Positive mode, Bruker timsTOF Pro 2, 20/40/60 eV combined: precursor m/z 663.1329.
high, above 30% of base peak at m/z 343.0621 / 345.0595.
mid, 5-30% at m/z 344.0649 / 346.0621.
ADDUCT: [2M+Na]+
FORMULA: C16H14ClFN2O2
FRAGMENTS: 343.0621 C16H14ClFN2NaO2+
RDBE: 10
